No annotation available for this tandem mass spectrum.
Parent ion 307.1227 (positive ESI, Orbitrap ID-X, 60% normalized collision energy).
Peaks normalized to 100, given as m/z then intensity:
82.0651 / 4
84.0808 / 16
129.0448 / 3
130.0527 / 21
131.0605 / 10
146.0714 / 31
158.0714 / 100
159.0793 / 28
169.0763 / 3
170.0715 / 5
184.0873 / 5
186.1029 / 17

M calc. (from [M+H]+): 307.1227 - 1.0073 = 306.1154 Da
Accurate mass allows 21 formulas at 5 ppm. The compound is C14H18N4O2S (+1.2 ppm, 8 rings plus double bonds).
Interpretation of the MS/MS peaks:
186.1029 C11H12N3+, loss of C3H7NO2S
184.0873 C11H10N3+, loss of C3H9NO2S
170.0715 C10H8N3+, loss of C4H11NO2S
158.0714 C9H8N3+, loss of C5H11NO2S
146.0714 C8H8N3+, loss of C6H11NO2S
131.0605 C8H7N2+, loss of C6H12N2O2S
130.0527 C8H6N2+, loss of C6H13N2O2S
84.0808 C5H10N+, loss of C9H9N3O2S
82.0651 C5H8N+, loss of C9H11N3O2S
Result: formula C14H18N4O2S, SMILES c12ccccc1c(NCC1CCN(S(C)(=O)=O)C1)ncn2
